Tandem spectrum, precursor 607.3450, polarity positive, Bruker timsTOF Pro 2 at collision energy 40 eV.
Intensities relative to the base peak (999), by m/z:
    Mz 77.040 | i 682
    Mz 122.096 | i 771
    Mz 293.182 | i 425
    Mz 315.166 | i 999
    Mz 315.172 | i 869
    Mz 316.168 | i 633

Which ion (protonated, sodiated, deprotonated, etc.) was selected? [2M+Na]+. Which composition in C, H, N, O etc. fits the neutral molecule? C16H24N2O3. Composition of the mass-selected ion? C32H48N4NaO6+. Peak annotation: 122.096 C8H12N+, 77.040 C6H5+. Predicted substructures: amide, methoxy, pyridine. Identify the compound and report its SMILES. COC(C)(CNC(=O)c1cc(O)nc(C(C)C)c1)C1CC1.
